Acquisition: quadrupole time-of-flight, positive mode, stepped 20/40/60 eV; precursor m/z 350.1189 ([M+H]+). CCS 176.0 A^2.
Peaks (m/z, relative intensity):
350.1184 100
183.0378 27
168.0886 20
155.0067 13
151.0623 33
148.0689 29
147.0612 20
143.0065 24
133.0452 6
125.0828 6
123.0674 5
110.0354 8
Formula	C16H17ClFN5O
Smiles	O=C(NCC1(c2ccc(F)cc2Cl)CC1)N1CCn2ncnc2C1
